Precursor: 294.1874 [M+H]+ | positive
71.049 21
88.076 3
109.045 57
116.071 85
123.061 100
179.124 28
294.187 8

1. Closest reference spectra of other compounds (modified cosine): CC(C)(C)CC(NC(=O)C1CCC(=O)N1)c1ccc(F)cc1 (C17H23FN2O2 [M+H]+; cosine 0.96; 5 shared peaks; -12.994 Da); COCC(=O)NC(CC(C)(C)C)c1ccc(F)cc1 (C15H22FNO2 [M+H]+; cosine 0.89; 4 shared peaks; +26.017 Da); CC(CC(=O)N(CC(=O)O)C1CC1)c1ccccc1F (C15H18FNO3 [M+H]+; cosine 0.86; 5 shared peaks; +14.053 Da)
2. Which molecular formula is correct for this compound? C17H24FNO2
3. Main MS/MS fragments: 179.124 C12H16F+; 123.061 C8H8F+; 116.071 C5H10NO2+; 109.045 C7H6F+; 71.049 C4H7O+
4. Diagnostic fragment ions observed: 109.045 = fluorobenzyl
5. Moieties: amide, benzene ring, aryl fluoride
6. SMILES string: CC(C)(C)CC(NC(=O)C1CCCO1)c1ccc(F)cc1
7. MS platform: Bruker timsTOF Pro 2
8. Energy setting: 20 eV
9. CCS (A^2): 171.4
